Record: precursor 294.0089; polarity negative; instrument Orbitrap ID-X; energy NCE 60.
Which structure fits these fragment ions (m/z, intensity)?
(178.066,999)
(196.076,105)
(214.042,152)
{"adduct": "[M-H]-", "formula": "C14H11Cl2NO2", "fragments": "214.042 C13H9ClN-, 196.076 C13H10NO-, 178.066 C13H8N-"}
